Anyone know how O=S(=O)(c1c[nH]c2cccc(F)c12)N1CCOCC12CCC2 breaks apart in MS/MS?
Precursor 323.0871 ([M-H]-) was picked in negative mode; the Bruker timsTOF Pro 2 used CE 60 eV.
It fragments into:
133.033	100
113.027	54
112.019	13	C8H2N-
149.028	9
